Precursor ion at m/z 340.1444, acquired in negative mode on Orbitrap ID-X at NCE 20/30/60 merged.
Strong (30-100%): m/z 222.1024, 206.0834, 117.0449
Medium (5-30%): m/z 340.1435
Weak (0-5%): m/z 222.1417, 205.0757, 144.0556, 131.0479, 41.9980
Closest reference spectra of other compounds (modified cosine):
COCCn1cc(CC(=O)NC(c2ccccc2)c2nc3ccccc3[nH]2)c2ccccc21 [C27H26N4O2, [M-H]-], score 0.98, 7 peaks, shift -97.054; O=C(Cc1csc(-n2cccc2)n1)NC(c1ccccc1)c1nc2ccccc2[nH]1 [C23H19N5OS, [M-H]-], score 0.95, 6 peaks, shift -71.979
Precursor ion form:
[M-H]-
Exact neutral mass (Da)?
341.1528
Formula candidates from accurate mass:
C12H25FN3O5P (+0.3 ppm), C17H19F4N3 (+0.5 ppm), C12H17F2N9O (-2.2 ppm), C22H19N3O (-3.3 ppm), C16H24ClF4N (-4.9 ppm); 20 CHNOPSFCl formulas within 5 ppm
Which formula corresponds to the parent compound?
C22H19N3O
Functional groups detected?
amide, benzene ring, imidazole
Enter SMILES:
c1ccccc1CC(=O)NC(c1ccccc1)c1nc2ccccc2[nH]1
